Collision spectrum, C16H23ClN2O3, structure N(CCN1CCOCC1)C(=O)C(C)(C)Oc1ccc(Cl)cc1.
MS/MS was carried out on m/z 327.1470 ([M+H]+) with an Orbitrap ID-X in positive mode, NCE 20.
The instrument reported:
[
'112.0755' '3' <C6H10NO+>
'113.0834' '7' <C6H11NO+>
'114.0911' '3' <C6H12NO+>
'200.1518' '37' <C10H20N2O2+>
'240.0786' '23' <C12H15ClNO2+>
'309.1364' '3' <C16H22ClN2O2+>
'327.1468' '100' <C16H24ClN2O3+>
]
